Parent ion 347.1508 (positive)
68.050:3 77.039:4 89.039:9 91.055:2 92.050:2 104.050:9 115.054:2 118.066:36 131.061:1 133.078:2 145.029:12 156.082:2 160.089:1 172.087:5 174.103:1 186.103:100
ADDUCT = [M+H]+
NEUTRAL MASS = 346.1430
FORMULA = C20H18N4O2
PRECURSOR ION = C20H19N4O2+
FRAGMENTS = 186.103 C11H12N3+; 172.087 C10H10N3+; 145.029 C9H5O2+; 118.066 C8H8N+; 89.039 C7H5+; 77.039 C6H5+
DIAGNOSTIC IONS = 77.039 = phenyl
SMILES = Cn1c(CCNC(=O)c2cc3ccccc3o2)nnc1-c1ccccc1
INSTRUMENT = Bruker timsTOF Pro 2
COLLISION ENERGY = 60 eV
CCS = 190.4
